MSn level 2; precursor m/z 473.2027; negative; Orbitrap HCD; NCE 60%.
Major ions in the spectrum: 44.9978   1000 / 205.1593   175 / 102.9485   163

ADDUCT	[M+HCOO]-
FORMULA	C21H32O9
SMILES	C=CC1(C)CC(O)C2C(C)C(=O)OC2C1C(C)=COC1OC(CO)C(O)C(O)C1O
